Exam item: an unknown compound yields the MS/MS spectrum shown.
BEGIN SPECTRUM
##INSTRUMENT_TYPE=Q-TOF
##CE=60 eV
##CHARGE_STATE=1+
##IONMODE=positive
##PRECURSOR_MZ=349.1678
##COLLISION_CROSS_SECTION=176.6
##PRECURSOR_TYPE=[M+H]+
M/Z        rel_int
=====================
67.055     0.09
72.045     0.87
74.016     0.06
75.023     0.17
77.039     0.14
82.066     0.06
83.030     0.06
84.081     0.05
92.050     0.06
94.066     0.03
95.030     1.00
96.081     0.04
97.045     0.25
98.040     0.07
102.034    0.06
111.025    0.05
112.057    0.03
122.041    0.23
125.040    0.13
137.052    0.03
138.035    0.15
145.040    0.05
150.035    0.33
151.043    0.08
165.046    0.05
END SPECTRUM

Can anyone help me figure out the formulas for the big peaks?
97.045 C6H6F+, 95.030 C6H4F+, 72.045 C3H6NO+
Key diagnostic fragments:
84.081 = tetrahydropyridinium (piperidine type); 77.039 = phenyl
State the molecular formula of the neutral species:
C17H21FN4O3
Notes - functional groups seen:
urea; benzene ring; piperidine; aryl fluoride
Which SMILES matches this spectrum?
CN(C)C(=O)N1CCC(c2nc(COc3cccc(F)c3)no2)CC1
